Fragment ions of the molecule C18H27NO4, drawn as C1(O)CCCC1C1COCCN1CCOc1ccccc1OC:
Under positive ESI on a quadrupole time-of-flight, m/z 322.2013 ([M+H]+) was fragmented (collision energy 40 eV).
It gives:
1) [86.0608:218] = C4H8NO+
2) [93.0707:152] = C7H9+
3) [112.0768:999] = C6H10NO+
4) [114.0923:227] = C6H12NO+
5) [151.0763:216] = C9H11O2+
6) [194.1188:224] = C11H16NO2+
7) [198.1500:166] = C11H20NO2+
8) [236.1293:860] = C13H18NO3+
Collision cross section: 172.9
